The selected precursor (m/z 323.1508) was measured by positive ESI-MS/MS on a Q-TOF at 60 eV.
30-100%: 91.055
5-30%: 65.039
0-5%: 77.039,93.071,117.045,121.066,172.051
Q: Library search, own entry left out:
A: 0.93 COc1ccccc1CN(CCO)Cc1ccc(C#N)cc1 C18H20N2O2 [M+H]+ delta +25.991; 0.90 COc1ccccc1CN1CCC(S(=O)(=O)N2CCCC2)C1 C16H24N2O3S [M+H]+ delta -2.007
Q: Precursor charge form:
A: [M+H]+
Q: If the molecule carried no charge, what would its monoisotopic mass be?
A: 322.1430
Q: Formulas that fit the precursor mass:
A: C13H21F3N4S (-1.2 ppm), C18H18N4O2 (+1.7 ppm), C14H24ClFN2O3 (-7.5 ppm), C11H23N4O5P (+9.1 ppm), C16H28Cl2O2 (-9.7 ppm); 39 CHNOPSFCl formulas within 10 ppm
Q: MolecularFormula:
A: C18H18N4O2
Q: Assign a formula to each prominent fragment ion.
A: 172.051 C9H6N3O+, 91.055 C7H7+, 65.039 C5H5+
Q: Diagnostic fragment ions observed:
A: 91.055 = benzyl/tropylium, 77.039 = phenyl
Q: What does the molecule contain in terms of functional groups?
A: amide; methoxy; benzene ring
Q: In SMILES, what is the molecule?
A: COc1ccccc1CN(C)C(=O)c1cnn(-c2ccccc2)n1
